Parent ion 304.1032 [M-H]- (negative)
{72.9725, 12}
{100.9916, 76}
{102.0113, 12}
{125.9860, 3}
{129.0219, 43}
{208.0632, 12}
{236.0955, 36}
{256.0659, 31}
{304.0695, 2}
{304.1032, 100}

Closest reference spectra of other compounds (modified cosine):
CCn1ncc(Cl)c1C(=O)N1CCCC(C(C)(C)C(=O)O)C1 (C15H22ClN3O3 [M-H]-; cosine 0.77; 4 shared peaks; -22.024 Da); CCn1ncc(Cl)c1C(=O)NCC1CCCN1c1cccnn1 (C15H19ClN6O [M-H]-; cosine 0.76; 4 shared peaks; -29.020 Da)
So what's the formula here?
C13H18ClF2N3O
Parent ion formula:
C13H17ClF2N3O-
Main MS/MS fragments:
256.0659 C11H12ClFN3O-, 236.0955 C12H15ClN3-, 208.0632 C10H11ClN3-, 129.0219 C5H6ClN2-, 100.9916 C3H2ClN2-
Report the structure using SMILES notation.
CCn1ncc(Cl)c1C(=O)NC1(C(F)F)CCCCC1
Instrument:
Bruker timsTOF Pro 2
CE:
stepped 20/40/60 eV
Collision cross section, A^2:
162.5
